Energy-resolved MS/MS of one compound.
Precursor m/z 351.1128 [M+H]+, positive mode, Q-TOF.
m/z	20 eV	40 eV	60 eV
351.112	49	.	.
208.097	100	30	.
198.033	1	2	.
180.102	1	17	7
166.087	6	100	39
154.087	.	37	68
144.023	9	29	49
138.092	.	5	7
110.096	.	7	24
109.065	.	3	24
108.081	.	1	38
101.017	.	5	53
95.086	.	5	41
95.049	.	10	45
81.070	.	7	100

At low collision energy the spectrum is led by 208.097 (C11H14NO3+); at high energy, 81.070 (C6H9+) takes over.
Annotated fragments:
208.097 C11H14NO3+; 180.102 C10H14NO2+; 166.087 C9H12NO2+; 154.087 C8H12NO2+; 144.023 C4H6N3OS+; 110.096 C7H12N+; 109.065 C7H9O+; 108.081 C7H10N+
So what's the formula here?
C15H18N4O4S
Write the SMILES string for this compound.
NC(=O)c1cnc(NC(=O)CCN2C(=O)C3CCCCC3C2=O)s1
